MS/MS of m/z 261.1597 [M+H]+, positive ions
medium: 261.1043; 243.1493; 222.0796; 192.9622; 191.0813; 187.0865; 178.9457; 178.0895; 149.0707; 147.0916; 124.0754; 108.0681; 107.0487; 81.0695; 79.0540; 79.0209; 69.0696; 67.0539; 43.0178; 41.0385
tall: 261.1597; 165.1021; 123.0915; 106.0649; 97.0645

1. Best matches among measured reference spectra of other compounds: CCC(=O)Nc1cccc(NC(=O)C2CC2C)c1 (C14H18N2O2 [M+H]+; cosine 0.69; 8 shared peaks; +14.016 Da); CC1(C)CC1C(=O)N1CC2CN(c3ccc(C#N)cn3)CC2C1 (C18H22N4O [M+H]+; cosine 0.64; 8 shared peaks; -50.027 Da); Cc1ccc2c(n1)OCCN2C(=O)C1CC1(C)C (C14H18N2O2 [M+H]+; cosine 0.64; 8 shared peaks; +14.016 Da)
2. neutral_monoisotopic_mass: 260.1525
3. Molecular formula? C15H20N2O2
4. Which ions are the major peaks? 165.1021 C9H13N2O+, 123.0915 C7H11N2+, 97.0645 C6H9O+
5. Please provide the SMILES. c1cc(NC(C)=O)c(C)c(NC(=O)C2CC2(C)C)c1
6. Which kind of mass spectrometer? Orbitrap ID-X
7. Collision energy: merged NCE 20/30/60
